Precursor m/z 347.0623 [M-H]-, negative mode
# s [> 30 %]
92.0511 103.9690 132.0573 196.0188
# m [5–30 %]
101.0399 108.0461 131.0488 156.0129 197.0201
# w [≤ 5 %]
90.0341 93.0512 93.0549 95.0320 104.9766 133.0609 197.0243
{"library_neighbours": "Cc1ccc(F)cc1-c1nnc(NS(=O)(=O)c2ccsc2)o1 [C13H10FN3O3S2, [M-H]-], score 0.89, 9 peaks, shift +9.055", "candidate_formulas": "C15H13FN4O3S (+1.0 ppm), C10H13F5N4O2S (+4.7 ppm), C17H11F3N2O3 (-7.5 ppm), C11H9FN10OS (+8.7 ppm), C10H20O11S (-8.8 ppm); 115 CHNOPSFCl formulas within 10 ppm", "formula": "C15H13FN4O3S", "fragments": "156.0129 C6H6NO2S-; 92.0511 C6H6N-", "smiles": "Cc1ccc(S(=O)(=O)Nc2nnc(-c3cc(F)ccc3C)o2)cn1", "instrument": "Bruker timsTOF Pro 2", "collision_energy": "60 eV", "ccs": "179.7"}
